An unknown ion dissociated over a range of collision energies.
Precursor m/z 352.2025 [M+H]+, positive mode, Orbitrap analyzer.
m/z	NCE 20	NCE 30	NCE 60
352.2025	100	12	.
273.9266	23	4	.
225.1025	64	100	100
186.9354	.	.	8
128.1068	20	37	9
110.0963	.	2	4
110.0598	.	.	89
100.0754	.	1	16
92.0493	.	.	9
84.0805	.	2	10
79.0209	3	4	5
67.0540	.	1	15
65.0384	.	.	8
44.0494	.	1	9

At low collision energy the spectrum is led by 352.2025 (C21H26N3O2+); at high energy, 225.1025 (C14H13N2O+) takes over.
Give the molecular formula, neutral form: C21H25N3O2. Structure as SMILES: Cc1ccc(Cc2ccccn2)cc1NC(=O)N1CCOC2(CCC2)C1.
